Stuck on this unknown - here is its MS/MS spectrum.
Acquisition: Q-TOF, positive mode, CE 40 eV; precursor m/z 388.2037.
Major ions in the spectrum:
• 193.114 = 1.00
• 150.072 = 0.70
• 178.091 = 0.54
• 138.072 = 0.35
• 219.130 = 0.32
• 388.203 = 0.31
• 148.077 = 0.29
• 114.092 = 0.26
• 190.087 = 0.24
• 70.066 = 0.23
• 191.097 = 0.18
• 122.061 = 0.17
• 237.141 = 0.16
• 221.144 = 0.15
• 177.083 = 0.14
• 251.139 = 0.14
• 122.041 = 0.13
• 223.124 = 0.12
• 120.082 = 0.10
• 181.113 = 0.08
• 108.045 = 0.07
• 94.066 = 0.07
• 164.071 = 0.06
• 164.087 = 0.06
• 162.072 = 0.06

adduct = [M+H]+
neutral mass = 387.1958
precursor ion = C21H27FN3O3+
formula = C21H26FN3O3
rdbe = 10
groups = amide; alcohol; tertiary amine; aniline nitrogen; benzene ring; piperazine; aryl fluoride
name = N-(4-{3-[4-(4-fluorophenyl)piperazin-1-yl]-2-hydroxypropoxy}phenyl)acetamide
smiles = CC(=O)Nc1ccc(OCC(O)CN2CCN(c3ccc(F)cc3)CC2)cc1
